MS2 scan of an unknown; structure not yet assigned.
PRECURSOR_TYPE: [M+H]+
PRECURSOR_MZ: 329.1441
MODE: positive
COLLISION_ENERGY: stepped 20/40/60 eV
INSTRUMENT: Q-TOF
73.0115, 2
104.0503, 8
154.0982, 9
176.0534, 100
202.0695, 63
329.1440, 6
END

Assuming [M+H]+, what neutral mass results? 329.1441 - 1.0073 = 328.1368 Da.
48 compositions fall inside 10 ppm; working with C17H20N4OS (+3.2 ppm; RDBE 10).
Interpreting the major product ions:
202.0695 C12H12NS+, loss of C5H9N3O
176.0534 C10H10NS+, loss of C7H11N3O
154.0982 C7H12N3O+, loss of C10H9NS
Everything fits Cc1noc(CN(C)C(C)c2sc(-c3ccccc3)nc2C)n1, a C17H20N4OS molecule.
